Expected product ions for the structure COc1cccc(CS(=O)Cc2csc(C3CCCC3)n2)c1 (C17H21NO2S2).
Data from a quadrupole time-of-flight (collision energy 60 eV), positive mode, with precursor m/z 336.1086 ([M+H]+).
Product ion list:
69.070 : 8 | 70.995 : 28 | 77.039 : 6 | 78.047 : 4 | 91.055 : 21 | 96.081 : 15 | 99.014 : 3 | 100.022 : 5 | 106.066 : 6 | 112.022 : 4 | 113.031 : 4 | 121.066 : 17 | 125.030 : 8 | 126.038 : 4 | 134.097 : 17 | 138.038 : 17 | 139.045 : 9 | 166.069 : 15 | 167.077 : 100 | 169.073 : 5
